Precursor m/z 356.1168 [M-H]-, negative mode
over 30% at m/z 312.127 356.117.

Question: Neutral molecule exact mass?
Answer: 357.1246
Question: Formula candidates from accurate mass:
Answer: C18H20N3O3P (-0.4 ppm), C16H23NO6S (-1.5 ppm), C12H19F4N5OS (-1.6 ppm), C11H22Cl2FN7O (-1.7 ppm); 34 CHNOPSFCl formulas within 5 ppm
Question: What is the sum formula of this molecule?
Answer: C16H23NO6S
Question: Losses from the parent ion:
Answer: CO2 (carbon dioxide) to 312.127
Question: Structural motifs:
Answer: carboxylic acid, methoxy, sulfonamide, benzene ring, piperidine
Question: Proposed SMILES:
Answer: COCCOc1ccc(S(=O)(=O)N2CCCC(C(=O)O)C2)cc1C
Question: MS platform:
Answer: Orbitrap ID-X
Question: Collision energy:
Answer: NCE 20
